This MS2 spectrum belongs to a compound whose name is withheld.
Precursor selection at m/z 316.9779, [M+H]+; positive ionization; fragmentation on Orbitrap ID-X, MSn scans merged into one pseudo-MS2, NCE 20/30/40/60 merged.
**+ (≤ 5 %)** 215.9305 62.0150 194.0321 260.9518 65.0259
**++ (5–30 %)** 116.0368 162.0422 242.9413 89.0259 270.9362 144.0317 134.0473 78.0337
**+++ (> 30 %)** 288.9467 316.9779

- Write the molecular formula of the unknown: C10H9IN2O2
- Structure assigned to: ethyl 6-iodoimidazo[1,2-a]pyridine-2-carboxylate
- Compound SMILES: CCOC(=O)c1cn2cc(I)ccc2n1
